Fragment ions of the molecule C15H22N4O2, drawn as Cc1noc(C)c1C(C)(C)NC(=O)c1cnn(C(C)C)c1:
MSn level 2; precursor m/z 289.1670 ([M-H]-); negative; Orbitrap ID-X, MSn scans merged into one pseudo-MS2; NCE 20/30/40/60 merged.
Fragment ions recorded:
> 30 %: 41.9983 [CNO-] / 152.0823 [C7H10N3O-]
5–30 %: 67.0299 [C3H3N2-] / 136.0762 [C8H10NO-] / 289.1670 [C15H21N4O2-]
